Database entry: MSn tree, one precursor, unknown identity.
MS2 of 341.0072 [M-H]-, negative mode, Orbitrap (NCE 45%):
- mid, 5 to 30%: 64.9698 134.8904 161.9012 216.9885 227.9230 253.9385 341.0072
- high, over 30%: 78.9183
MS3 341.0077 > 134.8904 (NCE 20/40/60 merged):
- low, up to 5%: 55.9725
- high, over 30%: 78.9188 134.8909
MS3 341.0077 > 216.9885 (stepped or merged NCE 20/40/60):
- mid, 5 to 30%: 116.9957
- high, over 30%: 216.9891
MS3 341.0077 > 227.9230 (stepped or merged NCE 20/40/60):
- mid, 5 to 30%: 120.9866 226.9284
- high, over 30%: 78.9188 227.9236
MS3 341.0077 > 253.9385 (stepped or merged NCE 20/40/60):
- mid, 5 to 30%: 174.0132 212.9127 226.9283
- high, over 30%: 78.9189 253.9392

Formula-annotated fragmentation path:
C12H14BrN4OS- -(C6H11NO)-> C6H3BrN3S-
C12H14BrN4OS- -(C4H9NO)-> C8H5BrN3S-
1. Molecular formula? C12H15BrN4OS
2. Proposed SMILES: n1cnc(NCCN2CCOCC2)c2sc(Br)cc12
